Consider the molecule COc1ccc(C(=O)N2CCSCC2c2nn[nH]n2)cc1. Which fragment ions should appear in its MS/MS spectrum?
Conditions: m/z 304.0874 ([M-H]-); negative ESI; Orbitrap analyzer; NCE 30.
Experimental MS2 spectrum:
# major (over 30%)
70.9956 304.0873 42.0093
# moderate (5 to 30%)
150.0556 210.0590 176.0712
# minor (up to 5%)
85.0113 99.0019
